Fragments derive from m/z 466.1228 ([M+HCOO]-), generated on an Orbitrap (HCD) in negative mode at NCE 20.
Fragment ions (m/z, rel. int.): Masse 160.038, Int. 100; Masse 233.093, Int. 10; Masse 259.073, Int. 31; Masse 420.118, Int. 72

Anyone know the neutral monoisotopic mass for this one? 421.1249
Precursor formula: C21H19F3N3O6-
Peak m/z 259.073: C13H11N2O4-
Observed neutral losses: CH2O2 (formic acid from the adduct) to 420.118
What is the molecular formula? C20H18F3N3O4
Ring/double-bond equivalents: 12
Give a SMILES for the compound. O=C(NCC1CC(=O)N(c2ccc3c(c2)OCO3)C1)Nc1cccc(C(F)(F)F)c1
